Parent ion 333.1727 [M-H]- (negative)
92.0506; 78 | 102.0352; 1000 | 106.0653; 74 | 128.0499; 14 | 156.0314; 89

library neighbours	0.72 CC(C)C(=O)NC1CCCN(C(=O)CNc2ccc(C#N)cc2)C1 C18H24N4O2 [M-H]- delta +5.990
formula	C20H22N4O
fragments	156.0314 C9H4N2O-; 106.0653 C7H8N-; 102.0352 C7H4N-; 92.0506 C6H6N-
smiles	c1cc(C(C)NC(=O)N2CCN(c3ccccc3)CC2)ccc1C#N
instrument	Bruker timsTOF Pro 2
collision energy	60 eV
ccs	190.1
